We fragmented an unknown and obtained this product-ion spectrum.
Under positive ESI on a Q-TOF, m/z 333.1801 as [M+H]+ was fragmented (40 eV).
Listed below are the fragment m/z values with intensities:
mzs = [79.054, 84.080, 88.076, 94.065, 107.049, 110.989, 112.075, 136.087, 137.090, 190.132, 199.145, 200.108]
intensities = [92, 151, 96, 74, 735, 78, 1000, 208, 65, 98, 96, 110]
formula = C18H24N2O4
smiles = C1COCCN1C(=O)C1CCN(C(=O)Cc2ccccc2O)CC1
